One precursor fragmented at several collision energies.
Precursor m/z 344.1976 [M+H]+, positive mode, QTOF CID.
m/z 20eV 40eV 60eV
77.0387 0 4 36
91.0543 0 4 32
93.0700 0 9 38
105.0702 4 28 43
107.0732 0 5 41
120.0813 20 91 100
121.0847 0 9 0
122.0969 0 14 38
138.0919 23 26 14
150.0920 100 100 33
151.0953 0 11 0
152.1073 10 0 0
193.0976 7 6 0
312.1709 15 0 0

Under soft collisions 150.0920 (C9H12NO+) leads; under hard collisions 120.0813 (C8H10N+) leads.
Question: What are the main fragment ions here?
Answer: 312.1709 C18H22N3O2+; 152.1073 C9H14NO+; 150.0920 C9H12NO+; 138.0919 C8H12NO+; 122.0969 C8H12N+; 120.0813 C8H10N+; 107.0732 C7H9N+; 105.0702 C8H9+
Question: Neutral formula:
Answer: C19H25N3O3
Question: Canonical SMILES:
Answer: COCc1ccccc1CNC(=O)NCc1c(C)cc(C)nc1OC
